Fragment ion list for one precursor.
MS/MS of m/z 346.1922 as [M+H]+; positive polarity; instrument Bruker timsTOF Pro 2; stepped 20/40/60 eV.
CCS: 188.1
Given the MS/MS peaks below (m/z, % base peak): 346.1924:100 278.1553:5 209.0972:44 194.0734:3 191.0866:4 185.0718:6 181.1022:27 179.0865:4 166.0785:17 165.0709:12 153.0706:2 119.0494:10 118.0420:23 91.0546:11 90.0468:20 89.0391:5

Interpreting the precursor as [M+H]+ gives M = 346.1922 - 1.0073, i.e. 345.1849 Da.
We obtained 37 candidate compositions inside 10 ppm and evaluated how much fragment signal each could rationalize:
C19H24FN3O2 -1.0 ppm, 95%
C22H23N3O +2.3 ppm, 100%
C20H28NO2P -2.4 ppm, 92%
C12H21F2N9O +3.5 ppm, 90%
C19H27N3OS -7.4 ppm, 95%
Record: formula C22H23N3O; mass accuracy +2.3 ppm; RDBE 13; chosen by fragment support.
Fragments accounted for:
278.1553 C19H20NO+, loss of C3H4N2
194.0734 C12H8N3+, loss of C10H16O
185.0718 C11H9N2O+, loss of C11H15N
119.0494 C8H7O+, loss of C14H17N3
91.0546 C7H7+, loss of C15H17N3O; benzyl/tropylium
90.0468 C7H6+, loss of C15H18N3O
89.0391 C7H5+, loss of C15H19N3O
Answer: C22H23N3O, O=C(c1cccc(Cn2ccnc2)c1)N1CCCC1Cc1ccccc1
